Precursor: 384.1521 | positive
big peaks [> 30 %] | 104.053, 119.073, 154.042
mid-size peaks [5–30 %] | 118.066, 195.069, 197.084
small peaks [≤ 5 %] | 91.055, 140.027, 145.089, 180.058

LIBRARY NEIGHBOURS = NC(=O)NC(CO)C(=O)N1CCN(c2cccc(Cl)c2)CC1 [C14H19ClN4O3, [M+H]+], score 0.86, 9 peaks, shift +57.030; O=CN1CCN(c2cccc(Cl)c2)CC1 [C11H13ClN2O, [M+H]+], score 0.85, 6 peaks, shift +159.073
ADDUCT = [M+H]+
NEUTRAL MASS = 383.1434
CANDIDATE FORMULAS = C12H22FN5O8 (-1.1 ppm), C18H26ClN3O2S (+3.6 ppm), C15H27ClF5NS (-6.4 ppm), C13H26ClF4N3OS (+7.0 ppm), C9H25ClF2N7O3P (+9.2 ppm); 102 CHNOPSFCl formulas within 10 ppm
FORMULA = C18H26ClN3O2S
FRAGMENTS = 154.042 C8H9ClN+, 119.073 C8H9N+, 104.053 C4H10NS+
SMILES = C(C)C(=O)NC(CCSC)C(=O)N1CCN(c2cccc(Cl)c2)CC1
NAME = N-{1-[4-(3-chlorophenyl)piperazin-1-yl]-4-(methylsulfanyl)-1-oxobutan-2-yl}propanamide
INSTRUMENT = Bruker timsTOF Pro 2
COLLISION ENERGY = 60 eV
